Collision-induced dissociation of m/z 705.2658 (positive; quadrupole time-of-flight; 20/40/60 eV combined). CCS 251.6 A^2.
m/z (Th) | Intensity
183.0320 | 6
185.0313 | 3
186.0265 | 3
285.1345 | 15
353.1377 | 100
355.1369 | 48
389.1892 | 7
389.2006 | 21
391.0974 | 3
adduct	[2M+H]+
formula	C16H21ClN4O3
fragments	353.1377 C16H22ClN4O3+; 285.1345 C15H17N4O2+; 183.0320 C8H8ClN2O+
smiles	CN(C)c1ncc(C(=O)N2CC3COCCC3(C(N)=O)C2)cc1Cl
